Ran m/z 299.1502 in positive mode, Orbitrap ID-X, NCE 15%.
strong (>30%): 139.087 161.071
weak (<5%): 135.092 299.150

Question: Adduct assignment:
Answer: [M+H]+
Question: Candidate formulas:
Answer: C16H18N4O2 (-0.2 ppm), C13H22ClF3N2 (+1.9 ppm), C11H19ClN8 (+2.7 ppm), C10H24Cl2N6 (-3.4 ppm), C9H15FN10O (+5.0 ppm); 15 CHNOPSFCl formulas within 5 ppm
Question: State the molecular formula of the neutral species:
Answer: C16H18N4O2
Question: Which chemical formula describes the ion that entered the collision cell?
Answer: C16H19N4O2+
Question: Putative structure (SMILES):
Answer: C1CC1c1cccc(NC(=O)N(C)Cc2cccc(=O)[nH]2)n1
